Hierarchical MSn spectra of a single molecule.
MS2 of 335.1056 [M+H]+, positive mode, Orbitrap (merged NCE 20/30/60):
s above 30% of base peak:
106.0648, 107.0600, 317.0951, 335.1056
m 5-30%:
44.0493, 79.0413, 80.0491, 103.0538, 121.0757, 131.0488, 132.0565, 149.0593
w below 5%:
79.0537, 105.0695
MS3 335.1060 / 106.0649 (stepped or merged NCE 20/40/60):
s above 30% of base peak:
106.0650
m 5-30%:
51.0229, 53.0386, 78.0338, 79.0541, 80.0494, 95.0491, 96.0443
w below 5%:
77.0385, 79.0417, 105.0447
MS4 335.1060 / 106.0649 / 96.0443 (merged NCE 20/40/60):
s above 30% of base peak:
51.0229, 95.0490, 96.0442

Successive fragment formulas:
C16H19N2O4S+, minus C9H11NO4S gives C7H8N+
Question: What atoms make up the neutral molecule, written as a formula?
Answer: C16H18N2O4S
Question: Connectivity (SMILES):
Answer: O=S(=O)(NC(C)c1cccnc1)c1ccc(CC)c(C(=O)O)c1
